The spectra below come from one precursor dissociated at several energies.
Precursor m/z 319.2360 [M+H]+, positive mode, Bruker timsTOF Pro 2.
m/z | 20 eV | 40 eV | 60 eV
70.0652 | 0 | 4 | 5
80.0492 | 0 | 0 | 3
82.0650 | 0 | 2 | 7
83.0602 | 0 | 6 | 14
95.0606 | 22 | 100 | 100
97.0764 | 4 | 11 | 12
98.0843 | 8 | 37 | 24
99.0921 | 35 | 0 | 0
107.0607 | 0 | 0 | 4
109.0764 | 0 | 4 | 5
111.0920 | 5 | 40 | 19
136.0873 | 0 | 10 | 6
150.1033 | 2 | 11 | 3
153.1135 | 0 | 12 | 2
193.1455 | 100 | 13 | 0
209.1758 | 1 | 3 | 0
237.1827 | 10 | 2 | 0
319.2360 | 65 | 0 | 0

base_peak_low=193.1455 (C10H17N4+); base_peak_high=95.0606 (C5H7N2+)
Write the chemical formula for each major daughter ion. 237.1827 C11H21N6+, 193.1455 C10H17N4+, 153.1135 C7H13N4+, 150.1033 C8H12N3+, 136.0873 C7H10N3+, 111.0920 C6H11N2+, 99.0921 C5H11N2+, 98.0843 C5H10N2+
So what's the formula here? C15H26N8
Which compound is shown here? 1-[(1-butyl-1H-1,2,3,4-tetrazol-5-yl)methyl]-4-[(1-methyl-1H-imidazol-2-yl)methyl]piperazine
Can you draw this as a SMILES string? CCCCn1nnnc1CN1CCN(Cc2nccn2C)CC1
